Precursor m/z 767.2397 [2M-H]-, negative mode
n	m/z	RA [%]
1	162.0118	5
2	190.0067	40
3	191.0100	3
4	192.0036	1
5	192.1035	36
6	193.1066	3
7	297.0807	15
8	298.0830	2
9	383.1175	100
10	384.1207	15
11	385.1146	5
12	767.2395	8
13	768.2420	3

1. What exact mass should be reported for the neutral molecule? 384.1241
2. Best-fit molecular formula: C21H21ClN2O3
3. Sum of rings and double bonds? 12
4. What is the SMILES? CC(CN(Cc1ccccc1)C(=O)Cc1c[nH]c2cc(Cl)ccc12)C(=O)O
5. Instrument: Bruker timsTOF Pro 2
6. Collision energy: 20/40/60 eV combined
7. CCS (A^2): 259.3
